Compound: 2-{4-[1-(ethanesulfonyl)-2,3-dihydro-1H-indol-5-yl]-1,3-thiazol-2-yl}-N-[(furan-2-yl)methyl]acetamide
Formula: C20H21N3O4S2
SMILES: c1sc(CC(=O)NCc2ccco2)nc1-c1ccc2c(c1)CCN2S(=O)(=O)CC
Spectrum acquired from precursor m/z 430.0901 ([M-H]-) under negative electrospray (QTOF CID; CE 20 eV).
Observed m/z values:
337.0901 | 1.00; 430.0913 | 0.82 <C20H20N3O4S2->; 336.0805 | 0.14 <C18H14N3O2S->; 302.0925 | 0.10; 93.0006 | 0.10 <C2H5O2S->
Collision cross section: 205.8
